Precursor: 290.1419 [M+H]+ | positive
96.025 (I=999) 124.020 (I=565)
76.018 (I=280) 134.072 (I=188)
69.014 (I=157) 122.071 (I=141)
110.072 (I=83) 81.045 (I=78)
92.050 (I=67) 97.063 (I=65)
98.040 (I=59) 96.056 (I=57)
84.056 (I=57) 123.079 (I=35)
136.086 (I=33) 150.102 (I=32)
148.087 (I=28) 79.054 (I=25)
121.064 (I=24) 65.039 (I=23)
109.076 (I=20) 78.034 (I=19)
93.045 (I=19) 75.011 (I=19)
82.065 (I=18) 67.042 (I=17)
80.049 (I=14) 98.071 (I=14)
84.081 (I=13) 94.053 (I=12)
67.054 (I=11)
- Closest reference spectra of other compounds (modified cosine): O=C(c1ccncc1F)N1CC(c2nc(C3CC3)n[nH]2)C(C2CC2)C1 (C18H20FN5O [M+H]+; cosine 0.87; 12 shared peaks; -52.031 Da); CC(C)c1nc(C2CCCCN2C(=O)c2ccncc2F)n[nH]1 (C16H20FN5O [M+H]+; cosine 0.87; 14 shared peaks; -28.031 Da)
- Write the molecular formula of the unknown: C14H16FN5O
- Main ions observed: 134.072 C7H8N3+, 124.020 C6H3FNO+, 122.071 C6H8N3+, 110.072 C5H8N3+, 96.025 C5H3FN+, 92.050 C6H6N+, 81.045 C4H5N2+, 76.018 C5H2N+
- Structure, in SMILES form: Cc1nc(C2CCCCN2C(=O)c2ccncc2F)n[nH]1
- Instrument: Bruker timsTOF Pro 2
- Which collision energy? 60 eV
- CCS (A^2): 166.3
